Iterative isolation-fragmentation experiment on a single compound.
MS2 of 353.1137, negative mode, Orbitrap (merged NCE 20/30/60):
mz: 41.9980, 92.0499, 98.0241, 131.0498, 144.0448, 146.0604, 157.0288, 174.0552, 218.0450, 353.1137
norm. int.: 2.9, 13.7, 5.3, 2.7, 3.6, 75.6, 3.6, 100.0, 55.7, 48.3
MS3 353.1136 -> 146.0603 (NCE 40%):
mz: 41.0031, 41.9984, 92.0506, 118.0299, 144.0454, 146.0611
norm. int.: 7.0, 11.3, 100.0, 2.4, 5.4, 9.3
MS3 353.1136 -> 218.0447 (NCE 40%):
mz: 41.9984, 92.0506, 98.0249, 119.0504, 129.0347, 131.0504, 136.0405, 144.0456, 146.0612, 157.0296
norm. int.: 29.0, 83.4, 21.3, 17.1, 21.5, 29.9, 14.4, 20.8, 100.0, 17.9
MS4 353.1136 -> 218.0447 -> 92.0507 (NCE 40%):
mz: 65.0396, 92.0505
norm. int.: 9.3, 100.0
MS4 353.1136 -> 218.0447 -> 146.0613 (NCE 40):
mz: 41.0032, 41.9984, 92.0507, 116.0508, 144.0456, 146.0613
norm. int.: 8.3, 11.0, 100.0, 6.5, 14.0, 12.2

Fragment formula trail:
C19H17N2O5- -(C10H9NO4)-> C9H8NO-
C19H17N2O5- -(C8H9NO)-> C11H8NO4- -(C5H2O4)-> C6H6N-
C19H17N2O5- -(C8H9NO)-> C11H8NO4- -(C2O3)-> C9H8NO-
- Which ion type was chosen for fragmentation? [M-H]-
- Top-ranked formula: C19H18N2O5
- Identity: 3-({[1-(3-methoxyphenyl)-5-oxo-3-pyrrolidinyl]carbonyl}amino)benzoic acid
- SMILES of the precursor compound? COc1cccc(N2CC(C(=O)Nc3cccc(C(=O)O)c3)CC2=O)c1
